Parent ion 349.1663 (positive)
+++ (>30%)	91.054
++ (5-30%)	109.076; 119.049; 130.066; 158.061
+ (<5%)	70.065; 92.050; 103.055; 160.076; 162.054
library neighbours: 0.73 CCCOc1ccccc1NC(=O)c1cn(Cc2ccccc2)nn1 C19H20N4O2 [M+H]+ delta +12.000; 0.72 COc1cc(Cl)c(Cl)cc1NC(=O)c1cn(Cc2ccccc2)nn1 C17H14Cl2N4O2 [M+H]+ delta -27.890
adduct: [M+H]+
candidate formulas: C20H20N4O2 (+1.1 ppm), C13H17FN10O (+5.6 ppm), C9H22F2N6O6 (+6.1 ppm); 62 CHNOPSFCl formulas within 10 ppm
formula: C20H20N4O2
fragments: 158.061 C10H8NO+, 130.066 C9H8N+, 91.054 C7H7+
groups: amide; benzene ring; pyrrolidine
smiles: O=C(c1cn(Cc2ccccc2)nn1)N1CCC(Oc2ccccc2)C1
instrument: Bruker timsTOF Pro 2
collision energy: 40 eV
ccs: 188.7
